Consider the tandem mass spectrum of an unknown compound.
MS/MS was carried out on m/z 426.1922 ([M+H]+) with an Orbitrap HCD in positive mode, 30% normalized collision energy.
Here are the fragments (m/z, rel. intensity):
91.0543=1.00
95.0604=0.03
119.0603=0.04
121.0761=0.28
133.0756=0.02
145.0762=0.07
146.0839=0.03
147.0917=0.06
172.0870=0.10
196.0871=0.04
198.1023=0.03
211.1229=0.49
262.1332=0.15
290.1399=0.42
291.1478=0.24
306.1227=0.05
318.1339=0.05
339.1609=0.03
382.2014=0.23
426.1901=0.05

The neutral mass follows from [M+H]+ as 426.1922 - 1.0073 = 425.1849 Da.
Formula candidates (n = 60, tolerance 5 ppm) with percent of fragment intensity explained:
C25H23N5O2 -0.6 ppm, 100%
C16H25FN9O2P -0.9 ppm, 100%
C22H24FN5O3 -3.3 ppm, 93%
Parsimony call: C25H23N5O2 (-0.6 ppm, RDBE 17) beats C16H25FN9O2P, which covers the fragments equally but needs more heteroatom kinds.
Observed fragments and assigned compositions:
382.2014 C24H24N5+, loss of carbon dioxide (CO2)
290.1399 C17H16N5+, loss of C8H8O2
262.1332 C17H16N3+, loss of C8H8N2O2
172.0870 C10H10N3+, loss of C15H14N2O2
145.0762 C9H9N2+, loss of C16H15N3O2
121.0761 C7H9N2+, loss of C18H15N3O2
91.0543 C7H7+, loss of C18H17N5O2; benzyl/tropylium
The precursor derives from BENZYL 3-[4-(PYRIDIN-2-YL)PIPERAZIN-1-YL]QUINOXALINE-2-CARBOXYLATE (C25H23N5O2), SMILES O=C(OCc1ccccc1)c1nc2ccccc2nc1N1CCN(c2ccccn2)CC1.
